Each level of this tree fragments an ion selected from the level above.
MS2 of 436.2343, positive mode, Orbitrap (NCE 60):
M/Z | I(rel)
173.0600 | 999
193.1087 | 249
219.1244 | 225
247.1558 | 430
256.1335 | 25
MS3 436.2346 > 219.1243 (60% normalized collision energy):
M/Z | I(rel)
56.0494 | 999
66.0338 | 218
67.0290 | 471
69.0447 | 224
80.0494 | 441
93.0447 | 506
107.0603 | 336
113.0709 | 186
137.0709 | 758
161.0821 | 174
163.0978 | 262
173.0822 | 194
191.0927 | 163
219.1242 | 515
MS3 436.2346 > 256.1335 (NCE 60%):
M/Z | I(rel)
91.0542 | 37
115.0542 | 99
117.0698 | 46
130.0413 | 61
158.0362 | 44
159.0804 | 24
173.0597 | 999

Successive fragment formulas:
C24H30N5O3+ -(C13H15NO2)-> C11H15N4O+
C24H30N5O3+ -(C8H12N4O)-> C16H18NO2+
adduct	[M+H]+
formula	C24H29N5O3
smiles	CCc1ccc2occ(C(=O)NC3CCCN(c4cc(N5CCOCC5)ncn4)C3)c2c1
